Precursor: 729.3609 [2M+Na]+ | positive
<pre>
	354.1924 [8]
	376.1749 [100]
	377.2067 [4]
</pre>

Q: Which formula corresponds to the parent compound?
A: C19H23N5O2
Q: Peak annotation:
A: 376.1749 C19H23N5NaO2+
Q: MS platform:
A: Bruker timsTOF Pro 2
Q: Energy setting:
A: 40 eV
Q: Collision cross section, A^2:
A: 256.1
